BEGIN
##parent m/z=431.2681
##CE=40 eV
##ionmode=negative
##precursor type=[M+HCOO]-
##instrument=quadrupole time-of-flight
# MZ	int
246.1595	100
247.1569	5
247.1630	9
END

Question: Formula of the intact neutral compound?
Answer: C22H34N4O2
Question: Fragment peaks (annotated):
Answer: 247.1569 C13H19N4O-; 246.1595 C14H20N3O-
Question: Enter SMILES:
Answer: CCc1ccccc1NC(=O)CN1CCN(C(=O)NC2CCC(C)CC2)CC1
